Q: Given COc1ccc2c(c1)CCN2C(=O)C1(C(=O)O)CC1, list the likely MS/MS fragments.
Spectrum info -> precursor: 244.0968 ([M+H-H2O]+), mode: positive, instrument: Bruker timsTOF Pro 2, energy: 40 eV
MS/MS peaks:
{"peaks": {"133.0530": 40, "148.0763": 62, "158.0609": 14, "173.0844": 14, "176.0706": 13, "183.0679": 19, "186.0561": 14, "200.0718": 17, "201.0785": 42, "228.0657": 45, "229.0738": 100, "244.0967": 70}}
